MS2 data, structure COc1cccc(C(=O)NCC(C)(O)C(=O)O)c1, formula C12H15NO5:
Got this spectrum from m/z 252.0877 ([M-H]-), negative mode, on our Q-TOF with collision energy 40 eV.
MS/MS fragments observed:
#MZ,Int.,ion
206.083,100,C11H12NO3-
98.025,82,C4H4NO2-
190.050,71,C10H8NO3-
107.050,68,C7H7O-
92.027,68,C6H4O-
148.041,46,C8H6NO2-
150.056,45,C8H8NO2-
164.071,43,C9H10NO2-
191.058,29,C10H9NO3-
149.049,21,C8H7NO2-
70.030,20,C3H4NO-
165.055,10,
